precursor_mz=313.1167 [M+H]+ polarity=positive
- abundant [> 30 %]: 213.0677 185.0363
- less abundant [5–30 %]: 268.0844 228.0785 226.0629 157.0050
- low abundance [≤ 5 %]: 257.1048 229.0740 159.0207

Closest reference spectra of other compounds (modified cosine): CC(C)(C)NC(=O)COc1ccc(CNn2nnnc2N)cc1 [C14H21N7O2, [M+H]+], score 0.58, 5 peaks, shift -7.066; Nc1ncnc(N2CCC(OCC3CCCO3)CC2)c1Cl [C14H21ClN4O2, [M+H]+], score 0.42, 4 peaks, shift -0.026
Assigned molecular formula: C12H17ClN6O2
Give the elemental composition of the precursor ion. C12H18ClN6O2+
What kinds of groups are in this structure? benzene ring; aryl chloride
Structure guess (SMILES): c1(OCC)c(Cl)cc(CNn2nnnc2N)cc1OCC
Instrument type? Orbitrap ID-X
Which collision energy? NCE 15
